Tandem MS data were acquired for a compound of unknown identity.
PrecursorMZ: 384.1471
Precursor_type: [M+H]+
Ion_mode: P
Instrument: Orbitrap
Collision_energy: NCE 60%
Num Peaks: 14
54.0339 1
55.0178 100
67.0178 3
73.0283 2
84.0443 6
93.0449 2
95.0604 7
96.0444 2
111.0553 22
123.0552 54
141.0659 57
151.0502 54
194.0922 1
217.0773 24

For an [M+H]+ ion, the uncharged species has mass 384.1471 - 1.0073 = 383.1398 Da.
formula_candidates=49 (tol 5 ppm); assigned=C19H18FN5O3; error=+1.2 ppm; rdbe=13
The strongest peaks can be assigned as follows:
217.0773 C12H10FN2O+, loss of C7H9N3O2
151.0502 C7H7N2O2+, loss of C12H12FN3O
123.0552 C6H7N2O+, loss of C13H12FN3O2
111.0553 C5H7N2O+, loss of C14H12FN3O2
55.0178 C3H3O+, loss of C16H16FN5O2
Confirmed: Cc1cc(=O)n(CC(=O)NCCn2nc(-c3ccc(F)cc3)ccc2=O)cn1 (C19H18FN5O3).
